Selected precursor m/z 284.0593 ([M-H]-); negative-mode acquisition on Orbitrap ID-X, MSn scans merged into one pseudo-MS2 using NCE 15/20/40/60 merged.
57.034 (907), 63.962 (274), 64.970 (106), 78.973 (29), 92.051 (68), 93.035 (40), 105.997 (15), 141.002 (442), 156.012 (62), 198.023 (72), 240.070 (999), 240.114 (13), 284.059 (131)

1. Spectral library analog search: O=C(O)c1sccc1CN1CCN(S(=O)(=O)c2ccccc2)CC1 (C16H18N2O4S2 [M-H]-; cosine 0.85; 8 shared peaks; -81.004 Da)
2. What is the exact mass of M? 285.0671
3. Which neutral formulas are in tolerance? C15H12ClN3O (-1.1 ppm), C7H16ClN5O3S (+1.2 ppm), C12H15NO5S (-1.8 ppm), C8H11F4N5S (-1.9 ppm), C8H9ClFN9 (+4.3 ppm); 14 CHNOPSFCl formulas within 5 ppm
4. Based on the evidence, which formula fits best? C12H15NO5S
5. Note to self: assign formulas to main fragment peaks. 240.070 C11H14NO3S-, 198.023 C8H8NO3S-, 156.012 C6H6NO2S-, 141.002 C6H5O2S-, 93.035 C6H5O-, 64.970 HO2S-, 63.962 O2S-, 57.034 C3H5O-
6. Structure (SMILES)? O=C(O)CC1COCCN1S(=O)(=O)c1ccccc1
